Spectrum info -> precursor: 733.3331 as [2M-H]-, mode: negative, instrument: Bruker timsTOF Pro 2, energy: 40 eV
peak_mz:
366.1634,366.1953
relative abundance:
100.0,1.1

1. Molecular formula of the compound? C21H22FN3O2
